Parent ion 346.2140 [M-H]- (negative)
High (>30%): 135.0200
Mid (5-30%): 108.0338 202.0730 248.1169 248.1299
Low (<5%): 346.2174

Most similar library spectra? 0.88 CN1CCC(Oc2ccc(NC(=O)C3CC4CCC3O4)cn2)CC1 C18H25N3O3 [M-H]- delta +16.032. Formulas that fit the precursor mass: C12H29N9OS (-0.9 ppm), C19H29N3O3 (+1.1 ppm), C18H34ClNO3 (-4.2 ppm), C17H28F3N3O (+8.1 ppm), C16H33N3O3S (-8.6 ppm); 18 CHNOPSFCl formulas within 10 ppm. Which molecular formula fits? C19H29N3O3. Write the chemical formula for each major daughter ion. 248.1299 C14H18NO3-; 135.0200 C6H3N2O2-; 108.0338 C5H4N2O-. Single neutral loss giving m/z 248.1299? C5H10N2. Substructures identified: amide; tertiary amine; pyridine; piperidine. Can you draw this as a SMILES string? CCOC1(C(=O)Nc2ccc(OC3CCN(C)CC3)nc2)CCCC1. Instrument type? Bruker timsTOF Pro 2. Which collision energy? 40 eV. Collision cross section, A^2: 200.0.
